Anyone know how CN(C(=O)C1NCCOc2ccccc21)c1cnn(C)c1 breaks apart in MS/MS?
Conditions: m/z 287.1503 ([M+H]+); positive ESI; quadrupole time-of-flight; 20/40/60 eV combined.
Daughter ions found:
77.039 2
91.055 4
103.055 4
120.045 3
121.066 3
131.050 6
140.082 4
148.077 100
244.109 5
287.151 4
